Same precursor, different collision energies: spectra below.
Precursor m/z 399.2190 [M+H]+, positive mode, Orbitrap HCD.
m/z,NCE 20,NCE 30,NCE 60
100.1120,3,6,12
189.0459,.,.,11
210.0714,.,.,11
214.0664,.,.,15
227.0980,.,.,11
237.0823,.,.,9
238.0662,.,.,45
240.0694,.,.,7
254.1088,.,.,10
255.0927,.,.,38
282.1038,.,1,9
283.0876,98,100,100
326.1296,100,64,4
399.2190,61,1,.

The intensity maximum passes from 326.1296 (C18H17FN3O2+) at low energy to 283.0876 (C16H12FN2O2+) at high energy.
Fragment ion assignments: 326.1296 C18H17FN3O2+, 283.0876 C16H12FN2O2+, 255.0927 C15H12FN2O+, 238.0662 C15H9FNO+, 227.0980 C14H12FN2+, 210.0714 C14H9FN+, 100.1120 C6H14N+
Chemical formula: C22H27FN4O2
2D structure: CCN(CC)CCNC(=O)c1c(C)[nH]c(C=C2C(=O)Nc3ccc(F)cc32)c1C
What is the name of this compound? Sunitinib
